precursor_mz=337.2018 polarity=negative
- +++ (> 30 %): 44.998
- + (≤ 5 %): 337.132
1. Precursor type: [M+HCOO]-
2. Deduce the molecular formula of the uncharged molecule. C18H28O3
3. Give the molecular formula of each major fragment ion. 44.998 CHO2-
4. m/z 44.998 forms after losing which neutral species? C18H28O3
5. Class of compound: Organoheterocyclic compounds > Lactones > Delta valerolactones
6. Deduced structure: CC1C=CC2CCCCC2C1CCC1CC(O)CC(=O)O1
7. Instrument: Orbitrap ID-X
8. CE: NCE 20%
